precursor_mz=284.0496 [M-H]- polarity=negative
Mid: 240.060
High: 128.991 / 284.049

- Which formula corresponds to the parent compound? C13H13ClFNO3
- Which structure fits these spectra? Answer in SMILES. CC1(C(=O)O)CCN(C(=O)c2cc(Cl)ccc2F)C1
- Name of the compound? 1-(5-chloro-2-fluorobenzoyl)-3-methylpyrrolidine-3-carboxylic acid
- Instrument: Bruker timsTOF Pro 2
- CE: 20/40/60 eV combined
- CCS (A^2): 165.4
